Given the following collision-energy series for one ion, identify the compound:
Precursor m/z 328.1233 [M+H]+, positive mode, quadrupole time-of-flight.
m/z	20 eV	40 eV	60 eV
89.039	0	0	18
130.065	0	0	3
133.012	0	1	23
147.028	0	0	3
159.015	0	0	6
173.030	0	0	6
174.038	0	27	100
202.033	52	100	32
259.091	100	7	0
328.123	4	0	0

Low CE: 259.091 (C14H15N2OS+) most intense. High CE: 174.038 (C10H8NS+) most intense.
{"formula": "C16H17N5OS", "smiles": "Cc1nc(-c2ccc(C(=O)NCCCn3cncn3)cc2)cs1", "name": "4-(2-methyl-1,3-thiazol-4-yl)-N-[3-(1H-1,2,4-triazol-1-yl)propyl]benzamide"}
